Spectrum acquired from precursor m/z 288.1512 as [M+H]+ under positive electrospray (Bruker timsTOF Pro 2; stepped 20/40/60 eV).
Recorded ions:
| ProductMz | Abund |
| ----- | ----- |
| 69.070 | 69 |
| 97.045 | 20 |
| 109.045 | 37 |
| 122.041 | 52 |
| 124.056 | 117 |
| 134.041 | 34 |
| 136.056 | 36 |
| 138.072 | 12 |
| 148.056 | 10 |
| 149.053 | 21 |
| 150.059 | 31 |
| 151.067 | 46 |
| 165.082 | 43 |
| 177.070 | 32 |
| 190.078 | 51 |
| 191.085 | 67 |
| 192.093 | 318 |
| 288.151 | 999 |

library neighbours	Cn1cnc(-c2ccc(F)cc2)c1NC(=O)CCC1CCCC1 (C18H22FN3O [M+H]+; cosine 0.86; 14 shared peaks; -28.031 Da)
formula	C16H18FN3O
precursor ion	C16H19FN3O+
fragments	192.093 C10H11FN3+, 190.078 C10H9FN3+, 109.045 C7H6F+, 69.070 C5H9+
smiles	Cn1cnc(-c2ccc(F)cc2)c1NC(=O)C1CCCC1
name	N-[4-(4-fluorophenyl)-1-methyl-1H-imidazol-5-yl]cyclopentanecarboxamide
